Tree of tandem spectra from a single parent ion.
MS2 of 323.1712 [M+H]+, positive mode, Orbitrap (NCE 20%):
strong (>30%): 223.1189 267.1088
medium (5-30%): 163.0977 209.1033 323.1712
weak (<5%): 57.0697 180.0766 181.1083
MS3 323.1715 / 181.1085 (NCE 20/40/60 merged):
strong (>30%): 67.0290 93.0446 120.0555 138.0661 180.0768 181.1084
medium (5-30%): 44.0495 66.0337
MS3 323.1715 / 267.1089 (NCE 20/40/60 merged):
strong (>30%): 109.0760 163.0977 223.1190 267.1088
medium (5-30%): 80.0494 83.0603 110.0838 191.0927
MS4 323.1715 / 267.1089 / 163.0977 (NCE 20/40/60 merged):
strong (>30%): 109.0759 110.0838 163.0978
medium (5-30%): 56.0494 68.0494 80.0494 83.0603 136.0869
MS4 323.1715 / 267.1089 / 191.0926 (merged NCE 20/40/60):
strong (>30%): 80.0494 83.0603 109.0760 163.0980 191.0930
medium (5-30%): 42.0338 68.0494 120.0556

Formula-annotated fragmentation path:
C15H23N4O4+, minus C7H10O3 gives C8H13N4O+
C15H23N4O4+, minus C4H8 gives C11H15N4O4+, minus C3H4O4 gives C8H11N4+
C15H23N4O4+, minus C4H8 gives C11H15N4O4+, minus C2H4O3 gives C9H11N4O+
Q: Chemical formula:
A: C15H22N4O4
Q: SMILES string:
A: C(=O)(OC)c1cncc(N2CCN(C(=O)OC(C)(C)C)CC2)n1
